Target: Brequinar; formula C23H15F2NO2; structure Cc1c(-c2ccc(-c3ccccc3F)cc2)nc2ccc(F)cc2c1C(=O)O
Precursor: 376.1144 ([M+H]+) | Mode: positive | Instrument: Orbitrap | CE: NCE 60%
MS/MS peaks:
INTENSE: m/z 160.056 [C10H7FN+] 158.040 [C10H5FN+] 133.045 376.114 [C23H16F2NO2+] 148.056 [C9H7FN+] 134.040
MODERATE: m/z 332.125 [C22H16F2N+] 176.051 [C10H7FNO+] 140.050 [C10H6N+] 121.045 348.120 [C22H16F2NO+] 178.066 [C10H9FNO+] 199.055 171.061 [C12H8F+] 329.101 [C22H13F2N+] 330.109 [C22H14F2N+]
